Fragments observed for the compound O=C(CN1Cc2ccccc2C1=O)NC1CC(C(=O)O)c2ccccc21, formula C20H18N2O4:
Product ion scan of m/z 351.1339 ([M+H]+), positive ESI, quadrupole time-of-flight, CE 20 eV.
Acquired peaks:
MINOR (0-5%) at m/z 117.070 [C9H9+] / 143.049 [C10H7O+].
MODERATE (5-30%) at m/z 115.054 [C9H7+] / 133.065 [C9H9O+] / 351.135 [C20H19N2O4+].
MAJOR (30-100%) at m/z 146.061 [C9H8NO+] / 161.060 [C10H9O2+] / 174.056 [C10H8NO2+] / 191.082 [C10H11N2O2+].
